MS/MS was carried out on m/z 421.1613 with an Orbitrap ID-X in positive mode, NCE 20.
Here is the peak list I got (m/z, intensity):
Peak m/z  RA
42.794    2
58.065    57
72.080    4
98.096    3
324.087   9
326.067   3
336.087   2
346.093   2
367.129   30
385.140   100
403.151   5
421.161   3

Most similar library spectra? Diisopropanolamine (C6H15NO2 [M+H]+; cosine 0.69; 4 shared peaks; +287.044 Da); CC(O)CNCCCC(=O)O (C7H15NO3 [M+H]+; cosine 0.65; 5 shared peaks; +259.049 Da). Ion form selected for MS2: [M+H]+. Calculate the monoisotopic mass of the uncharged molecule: 420.1541. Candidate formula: C21H28N2O3S2. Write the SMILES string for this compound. CN1CCC(O)(c2ccsc2C(=O)c2sccc2C2(O)CCN(C)CC2)CC1.
